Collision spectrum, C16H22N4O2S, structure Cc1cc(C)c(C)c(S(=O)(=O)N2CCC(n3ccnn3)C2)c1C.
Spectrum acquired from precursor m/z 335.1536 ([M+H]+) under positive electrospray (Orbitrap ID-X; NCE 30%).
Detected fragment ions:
strong (>30%): 133.101 [C10H13+] 151.111
medium (5-30%): 68.049 [C4H6N+] 110.083 161.107 202.159
weak (<5%): 81.044 [C4H5N2+] 105.069 181.068 [C10H13OS+] 201.044 [C6H9N4O2S+] 335.153 [C16H23N4O2S+]
